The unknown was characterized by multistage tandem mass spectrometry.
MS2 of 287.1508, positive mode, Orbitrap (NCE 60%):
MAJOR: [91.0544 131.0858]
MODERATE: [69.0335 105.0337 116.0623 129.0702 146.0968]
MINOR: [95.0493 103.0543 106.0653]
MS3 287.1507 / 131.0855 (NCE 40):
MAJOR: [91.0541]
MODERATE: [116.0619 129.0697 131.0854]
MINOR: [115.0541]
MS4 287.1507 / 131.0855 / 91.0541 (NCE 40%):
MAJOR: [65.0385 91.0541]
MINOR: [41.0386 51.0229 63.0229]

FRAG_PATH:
C15H19N4O2+, minus C5H8N4O2 gives C10H11+, minus C3H4 gives C7H7+
1. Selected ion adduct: [M+H]+
2. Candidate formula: C15H18N4O2
3. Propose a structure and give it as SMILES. Cc1nc(CNC(=O)N2CCCC2c2ccccc2)no1
